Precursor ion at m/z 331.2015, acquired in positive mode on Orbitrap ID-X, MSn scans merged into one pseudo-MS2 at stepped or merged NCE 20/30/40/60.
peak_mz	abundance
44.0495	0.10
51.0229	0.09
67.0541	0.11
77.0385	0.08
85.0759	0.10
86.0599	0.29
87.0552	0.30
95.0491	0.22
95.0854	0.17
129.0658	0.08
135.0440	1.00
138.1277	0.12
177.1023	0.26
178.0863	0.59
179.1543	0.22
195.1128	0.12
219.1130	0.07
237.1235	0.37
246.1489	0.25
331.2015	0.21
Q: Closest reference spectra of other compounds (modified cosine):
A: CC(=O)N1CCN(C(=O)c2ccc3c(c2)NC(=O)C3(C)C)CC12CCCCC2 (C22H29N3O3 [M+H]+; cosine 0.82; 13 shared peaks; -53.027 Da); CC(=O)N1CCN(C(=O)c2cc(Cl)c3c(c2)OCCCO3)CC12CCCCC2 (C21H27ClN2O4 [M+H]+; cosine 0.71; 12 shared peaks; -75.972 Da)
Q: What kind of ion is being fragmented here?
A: [M+H]+
Q: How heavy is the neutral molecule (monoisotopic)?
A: 330.1943
Q: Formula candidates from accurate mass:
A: C19H26N2O3 (-0.4 ppm), C11H28ClFN6O2 (-1.2 ppm), C13H27N6O2P (+2.8 ppm), C16H27FN2O4 (-3.8 ppm); 15 CHNOPSFCl formulas within 5 ppm
Q: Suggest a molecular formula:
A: C19H26N2O3
Q: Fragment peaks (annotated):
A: 246.1489 C15H20NO2+; 237.1235 C12H17N2O3+; 179.1543 C11H19N2+; 178.0863 C10H12NO2+; 177.1023 C10H13N2O+; 135.0440 C8H7O2+; 95.0491 C6H7O+; 86.0599 C4H8NO+
Q: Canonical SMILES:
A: CC(=O)N1CCN(C(=O)c2occ3c2CCC3)CC12CCCCC2
